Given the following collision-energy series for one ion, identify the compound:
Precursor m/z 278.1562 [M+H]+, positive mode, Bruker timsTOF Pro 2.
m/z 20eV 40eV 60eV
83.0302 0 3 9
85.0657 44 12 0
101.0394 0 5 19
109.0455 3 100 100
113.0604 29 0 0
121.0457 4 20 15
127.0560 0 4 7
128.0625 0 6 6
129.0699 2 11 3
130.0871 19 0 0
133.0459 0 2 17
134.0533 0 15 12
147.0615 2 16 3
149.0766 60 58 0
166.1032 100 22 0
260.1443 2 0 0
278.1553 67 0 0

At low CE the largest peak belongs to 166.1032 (C10H13FN+); by high CE, 109.0455 (C7H6F+) is largest.
- MS2 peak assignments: 166.1032 C10H13FN+; 149.0766 C10H10F+; 147.0615 C10H8F+; 134.0533 C9H7F+; 133.0459 C9H6F+; 130.0871 C6H12NO2+; 129.0699 C10H9+; 121.0457 C8H6F+
- Formula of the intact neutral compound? C16H20FNO2
- What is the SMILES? O=C(NCC1(c2cccc(F)c2)CC1)C1CCOCC1
